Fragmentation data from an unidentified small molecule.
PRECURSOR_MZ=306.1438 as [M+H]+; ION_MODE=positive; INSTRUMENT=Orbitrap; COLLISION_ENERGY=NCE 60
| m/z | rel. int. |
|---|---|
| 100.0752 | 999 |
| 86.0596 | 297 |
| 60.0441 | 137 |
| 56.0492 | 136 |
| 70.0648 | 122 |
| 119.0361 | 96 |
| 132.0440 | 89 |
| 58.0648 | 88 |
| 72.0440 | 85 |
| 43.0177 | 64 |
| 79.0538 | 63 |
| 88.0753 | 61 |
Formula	C15H19N3O4
Smiles	CC(=O)NN=Cc1ccc(OCC(=O)N2CCOCC2)cc1
